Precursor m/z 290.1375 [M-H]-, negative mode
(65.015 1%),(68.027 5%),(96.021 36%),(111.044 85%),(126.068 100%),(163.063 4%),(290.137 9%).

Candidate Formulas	C14H20F3NO2 (+0.6 ppm), C12H17N7O2 (+1.4 ppm), C17H22FNS (-3.2 ppm), C14H23F2NOS (-7.1 ppm), C20H18FN (+8.4 ppm); 20 CHNOPSFCl formulas within 10 ppm
Formula	C12H17N7O2
Fragments	163.063 C7H7N4O-; 126.068 C5H8N3O-; 68.027 C2H2N3-
Smiles	COc1cc(NC(=O)NC2CCCn3ncnc32)n(C)n1
Instrument	Bruker timsTOF Pro 2
Collision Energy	20/40/60 eV combined
Ccs	174.4
